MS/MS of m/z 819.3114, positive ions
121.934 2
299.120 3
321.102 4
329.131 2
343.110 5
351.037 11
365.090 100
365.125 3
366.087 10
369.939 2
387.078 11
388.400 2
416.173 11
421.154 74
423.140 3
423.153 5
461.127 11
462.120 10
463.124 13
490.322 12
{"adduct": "[2M+Na]+", "formula": "C17H26N4O5S", "precursor_ion": "C34H52N8NaO10S2+", "smiles": "Cc1cc(NC(=O)CSCC(=O)N2CCN(C(=O)OC(C)(C)C)CC2)no1", "instrument": "Bruker timsTOF Pro 2", "collision_energy": "40 eV", "ccs": "278.5"}
